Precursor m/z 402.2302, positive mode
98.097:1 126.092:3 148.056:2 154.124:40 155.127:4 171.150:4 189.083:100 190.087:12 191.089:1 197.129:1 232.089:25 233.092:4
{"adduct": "[M+H]+", "neutral_mass": "401.2227", "candidate_formulas": "C21H28FN5O2 (+0.5 ppm), C15H30F3N5O4 (-5.1 ppm), C21H37ClNO2P (-5.3 ppm), C19H36N3O2PS (-9.1 ppm), C16H34ClF2N5S (+9.4 ppm); 60 CHNOPSFCl formulas within 10 ppm", "formula": "C21H28FN5O2", "precursor_ion": "C21H29FN5O2+", "smiles": "N1(CCCNC(=O)NC(c2cccc(F)c2)c2nccn2C)CCCCCC1=O", "instrument": "Bruker timsTOF Pro 2", "collision_energy": "40 eV", "ccs": "194.3"}
